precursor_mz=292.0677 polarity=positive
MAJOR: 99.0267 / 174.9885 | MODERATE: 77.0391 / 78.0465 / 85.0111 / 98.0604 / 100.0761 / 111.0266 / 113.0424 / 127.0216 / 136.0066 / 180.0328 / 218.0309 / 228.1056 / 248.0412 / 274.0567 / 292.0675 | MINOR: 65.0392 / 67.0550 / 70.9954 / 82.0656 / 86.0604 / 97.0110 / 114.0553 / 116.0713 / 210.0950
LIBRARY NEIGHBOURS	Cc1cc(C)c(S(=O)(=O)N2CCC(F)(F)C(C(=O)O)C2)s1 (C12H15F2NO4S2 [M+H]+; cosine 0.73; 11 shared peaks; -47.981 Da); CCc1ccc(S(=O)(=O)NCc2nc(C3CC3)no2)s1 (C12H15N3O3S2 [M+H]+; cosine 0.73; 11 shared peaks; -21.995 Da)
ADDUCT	[M+H]+
FORMULA	C11H17NO4S2
SMILES	CCc1ccc(S(=O)(=O)N2CCOC(CO)C2)s1
INSTRUMENT	Bruker timsTOF Pro 2
COLLISION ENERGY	20/40/60 eV combined
CCS	159.2
